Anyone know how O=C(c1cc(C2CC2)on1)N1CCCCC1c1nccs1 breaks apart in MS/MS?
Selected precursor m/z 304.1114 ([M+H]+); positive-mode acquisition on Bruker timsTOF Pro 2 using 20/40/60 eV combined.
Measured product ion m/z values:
mass/charge,rel_int,annotation
69.0337,145,C4H5O+
98.0062,148,C4H4NS+
124.0219,137,C6H6NS+
136.0400,973,C7H6NO2+
137.0374,158,
152.0535,260,C8H10NS+
195.0596,271,C9H11N2OS+
205.0981,456,C11H13N2O2+
219.1138,186,C12H15N2O2+
221.0390,126,
235.0545,125,
304.1123,999,C15H18N3O2S+
CCS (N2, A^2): 170.3
